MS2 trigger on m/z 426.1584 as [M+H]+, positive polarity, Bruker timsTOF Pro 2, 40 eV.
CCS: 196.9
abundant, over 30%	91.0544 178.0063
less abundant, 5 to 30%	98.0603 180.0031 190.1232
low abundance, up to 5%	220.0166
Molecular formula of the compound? C23H24ClN3O3. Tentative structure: Cc1onc(-c2ccccc2Cl)c1C(=O)NCC1CN(Cc2ccccc2)CCO1.
